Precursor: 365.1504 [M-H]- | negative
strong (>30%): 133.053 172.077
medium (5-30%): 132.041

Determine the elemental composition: C21H22N2O4. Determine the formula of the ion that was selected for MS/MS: C21H21N2O4-. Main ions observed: 172.077 C11H10NO-; 133.053 C8H7NO-. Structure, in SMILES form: COc1ccc2c(c1)CCN2C(=O)C1CCCN1C(=O)c1ccccc1O. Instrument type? Bruker timsTOF Pro 2. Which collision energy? stepped 20/40/60 eV. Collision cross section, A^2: 195.7.
